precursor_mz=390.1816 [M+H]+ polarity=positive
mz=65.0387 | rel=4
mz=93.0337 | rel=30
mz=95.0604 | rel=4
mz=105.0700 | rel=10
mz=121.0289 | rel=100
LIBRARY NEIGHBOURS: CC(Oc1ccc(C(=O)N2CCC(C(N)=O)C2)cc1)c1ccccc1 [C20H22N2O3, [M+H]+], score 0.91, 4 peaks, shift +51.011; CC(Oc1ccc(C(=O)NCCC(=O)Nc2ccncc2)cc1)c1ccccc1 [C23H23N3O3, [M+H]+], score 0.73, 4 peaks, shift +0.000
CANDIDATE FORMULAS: C23H23N3O3 (+1.0 ppm), C19H27F3NO2P (+3.0 ppm), C13H29FN3O7P (+4.1 ppm); 91 CHNOPSFCl formulas within 10 ppm
FORMULA: C23H23N3O3
FRAGMENTS: 121.0289 C7H5O2+, 105.0700 C8H9+, 93.0337 C6H5O+
SMILES: CC(Oc1ccc(C(=O)NCCC(=O)Nc2cccnc2)cc1)c1ccccc1
INSTRUMENT: Bruker timsTOF Pro 2
COLLISION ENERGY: 60 eV
CCS: 206.0
